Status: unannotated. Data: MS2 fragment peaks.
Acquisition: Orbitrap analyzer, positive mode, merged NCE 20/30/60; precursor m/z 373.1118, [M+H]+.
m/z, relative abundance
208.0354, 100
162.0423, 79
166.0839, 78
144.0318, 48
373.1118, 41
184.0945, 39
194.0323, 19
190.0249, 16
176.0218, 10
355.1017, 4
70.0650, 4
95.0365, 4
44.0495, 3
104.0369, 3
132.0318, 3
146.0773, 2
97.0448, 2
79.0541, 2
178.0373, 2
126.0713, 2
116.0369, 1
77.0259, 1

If [M+H]+ is correct, the neutral compound is 373.1118 - 1.0073 = 372.1045 Da.
The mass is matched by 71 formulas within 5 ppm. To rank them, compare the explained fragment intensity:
C15H15F3N4O4 0.0 ppm, 100%
C11H14F2N10OS +1.2 ppm, 100%
C10H16ClF3N8O2 +2.3 ppm, 100%
C13H12N10O4 +0.6 ppm, 99%
Tied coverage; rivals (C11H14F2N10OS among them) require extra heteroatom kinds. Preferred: C15H15F3N4O4, 0.0 ppm, RDBE 9.
How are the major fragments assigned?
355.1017 C15H14F3N4O3+, loss of water (H2O)
190.0249 C8H4N3O3+, loss of C7H12F3NO
184.0945 C7H13F3NO+, loss of C8H3N3O3
166.0839 C7H11F3N+, loss of C8H5N3O4
144.0318 C8H4N2O+, loss of C7H12F3N2O3
Portions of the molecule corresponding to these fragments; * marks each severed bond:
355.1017 *CC1CN(C(=O)c2n[nH]c3ccc([N+](=O)[O-])cc23)CCC1C(F)(F)F
190.0249 *C(=O)c1n[nH]c2ccc([N+](=O)[O-])cc12
184.0945 *N1CCC(C(F)(F)F)C(CO)C1
166.0839 *CC1CN(*)CCC1C(F)(F)F
Pretty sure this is O=C(c1n[nH]c2ccc([N+](=O)[O-])cc12)N1CCC(C(F)(F)F)C(CO)C1 - formula checks out as C15H15F3N4O4.
Spatial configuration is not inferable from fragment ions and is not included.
